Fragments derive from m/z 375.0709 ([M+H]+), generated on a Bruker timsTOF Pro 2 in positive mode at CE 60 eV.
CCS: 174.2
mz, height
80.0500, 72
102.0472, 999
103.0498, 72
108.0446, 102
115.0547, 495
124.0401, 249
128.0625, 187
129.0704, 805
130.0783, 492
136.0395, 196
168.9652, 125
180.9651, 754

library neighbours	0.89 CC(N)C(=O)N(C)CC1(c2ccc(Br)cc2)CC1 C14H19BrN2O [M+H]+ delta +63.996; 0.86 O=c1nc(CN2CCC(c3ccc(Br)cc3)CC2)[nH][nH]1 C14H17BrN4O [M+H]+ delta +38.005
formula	C18H19BrN2O2
groups	carboxylic acid, tertiary amine, benzene ring, pyridine, aryl bromide
smiles	CN(Cc1ncccc1C(=O)O)CC1(c2ccc(Br)cc2)CC1
